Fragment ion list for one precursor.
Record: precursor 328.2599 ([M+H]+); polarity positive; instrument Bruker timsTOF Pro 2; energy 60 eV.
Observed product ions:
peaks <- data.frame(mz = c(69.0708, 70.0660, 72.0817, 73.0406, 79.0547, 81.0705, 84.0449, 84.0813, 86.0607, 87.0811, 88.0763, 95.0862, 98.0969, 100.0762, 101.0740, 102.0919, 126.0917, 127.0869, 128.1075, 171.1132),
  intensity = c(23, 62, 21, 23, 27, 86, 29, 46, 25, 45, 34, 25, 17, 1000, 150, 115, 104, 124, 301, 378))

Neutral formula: C17H33N3O3
Predicted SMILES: CC(C)(C)C1CC(NC(=O)NCCCN2CCOCC2)CCO1
